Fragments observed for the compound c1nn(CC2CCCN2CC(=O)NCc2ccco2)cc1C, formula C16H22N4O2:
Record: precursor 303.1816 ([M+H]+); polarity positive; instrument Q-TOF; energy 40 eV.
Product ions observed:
+++ (> 30 %) | 96.081 [C6H10N+] / 81.033 [C5H5O+]
++ (5–30 %) | 84.081 [C5H10N+] / 112.076 [C6H10NO+]
+ (≤ 5 %) | 178.133 [C10H16N3+] / 221.129 [C12H17N2O2+] / 139.086 [C7H11N2O+] / 94.065 [C6H8N+] / 141.102 [C7H13N2O+] / 98.096 [C6H12N+]
Collision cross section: 174.0
